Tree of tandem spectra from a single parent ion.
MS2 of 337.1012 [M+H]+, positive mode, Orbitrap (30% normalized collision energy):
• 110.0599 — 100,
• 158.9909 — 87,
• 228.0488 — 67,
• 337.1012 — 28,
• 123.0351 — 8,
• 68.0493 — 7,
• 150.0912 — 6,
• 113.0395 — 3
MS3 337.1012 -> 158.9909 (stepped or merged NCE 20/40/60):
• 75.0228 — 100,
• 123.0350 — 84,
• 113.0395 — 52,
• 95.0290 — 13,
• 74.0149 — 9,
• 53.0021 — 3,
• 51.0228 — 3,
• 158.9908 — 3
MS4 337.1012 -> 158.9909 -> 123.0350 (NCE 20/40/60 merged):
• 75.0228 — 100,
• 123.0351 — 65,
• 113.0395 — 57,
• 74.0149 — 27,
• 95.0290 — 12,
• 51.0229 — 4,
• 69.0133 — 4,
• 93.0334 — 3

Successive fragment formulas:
C16H18FN2O3S+ -(C10H14N2O)-> C6H4FO2S+
Q: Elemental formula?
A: C16H17FN2O3S
Q: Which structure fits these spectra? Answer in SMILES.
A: Cc1cccc(OC2CCN(S(=O)(=O)c3ccc(F)cc3)C2)n1
